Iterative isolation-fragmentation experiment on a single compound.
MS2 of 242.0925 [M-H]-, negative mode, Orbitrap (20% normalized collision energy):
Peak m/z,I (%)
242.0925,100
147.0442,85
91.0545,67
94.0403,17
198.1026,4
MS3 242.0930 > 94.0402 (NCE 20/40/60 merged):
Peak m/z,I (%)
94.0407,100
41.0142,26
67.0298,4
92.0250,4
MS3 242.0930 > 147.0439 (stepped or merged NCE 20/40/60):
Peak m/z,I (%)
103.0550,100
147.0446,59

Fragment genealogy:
C13H12N3O2- -(C9H8O2)-> C4H4N3-
C13H12N3O2- -(C6H7O)-> C7H5N3O-
Which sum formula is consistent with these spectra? C13H13N3O2
What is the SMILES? O=C(O)C(Cc1ccccc1)Nc1ncccn1
